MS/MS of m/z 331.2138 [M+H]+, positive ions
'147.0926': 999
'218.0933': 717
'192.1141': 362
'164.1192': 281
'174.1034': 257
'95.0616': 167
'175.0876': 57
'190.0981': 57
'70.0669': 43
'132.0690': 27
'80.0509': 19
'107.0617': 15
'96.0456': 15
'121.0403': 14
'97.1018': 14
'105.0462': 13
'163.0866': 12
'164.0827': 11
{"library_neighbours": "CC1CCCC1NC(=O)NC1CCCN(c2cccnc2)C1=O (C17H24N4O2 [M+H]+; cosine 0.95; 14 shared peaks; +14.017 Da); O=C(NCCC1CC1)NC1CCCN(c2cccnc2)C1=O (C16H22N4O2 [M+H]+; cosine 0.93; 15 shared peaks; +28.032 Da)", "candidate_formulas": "C13H29F3N4S (+0.1 ppm), C10H28ClFN8O (+2.0 ppm), C18H26N4O2 (+2.9 ppm), C18H34OS2 (+4.3 ppm), C13H26F4N4O (+6.8 ppm); 19 CHNOPSFCl formulas within 10 ppm", "formula": "C18H26N4O2", "fragments": "218.0933 C11H12N3O2+; 192.1141 C10H14N3O+; 147.0926 C9H11N2+", "groups": "lactam, urea, pyridine", "smiles": "CC1CCCC(NC(=O)NC2CCCN(c3cccnc3)C2=O)C1", "instrument": "Bruker timsTOF Pro 2", "collision_energy": "40 eV", "ccs": "188.6"}
